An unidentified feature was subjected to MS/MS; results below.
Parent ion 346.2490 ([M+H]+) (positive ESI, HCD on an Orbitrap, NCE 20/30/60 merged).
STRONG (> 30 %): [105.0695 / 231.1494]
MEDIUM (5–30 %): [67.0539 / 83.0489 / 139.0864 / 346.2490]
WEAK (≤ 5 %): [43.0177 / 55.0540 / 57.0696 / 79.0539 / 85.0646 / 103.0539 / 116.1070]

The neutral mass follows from [M+H]+ as 346.2490 - 1.0073 = 345.2417 Da.
Formula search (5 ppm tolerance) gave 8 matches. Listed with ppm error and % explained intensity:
C20H31N3O2 +0.3 ppm, 100%
C10H29F2N9O2 +1.4 ppm, 52%
C15H32ClN7 +2.8 ppm, 56%
C13H28FN9O +4.7 ppm, 99%
Rather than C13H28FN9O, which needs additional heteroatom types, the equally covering C20H31N3O2 is selected (+0.3 ppm, RDBE 7).
Assign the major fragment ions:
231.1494 C14H19N2O+, loss of C6H13NO
139.0864 C7H11N2O+, loss of C13H21NO
105.0695 C8H9+, loss of C12H23N3O2
83.0489 C5H7O+, loss of C15H25N3O
67.0539 C5H7+, loss of C15H25N3O2
For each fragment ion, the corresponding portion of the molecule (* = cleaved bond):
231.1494 *C(=O)NCC1CCN(CCc2ccccc2)C1
139.0864 *CN1CCC(CNC(*)=O)C1
105.0695 *CCc1ccccc1
83.0489 *C1CCOCC1
The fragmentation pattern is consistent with CN(C(=O)NCC1CCN(CCc2ccccc2)C1)C1CCOCC1, formula C20H31N3O2.
